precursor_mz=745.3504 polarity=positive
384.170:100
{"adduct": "[2M+Na]+", "formula": "C19H24FN3O3", "instrument": "Bruker timsTOF Pro 2", "collision_energy": "40 eV", "ccs": "257.3"}
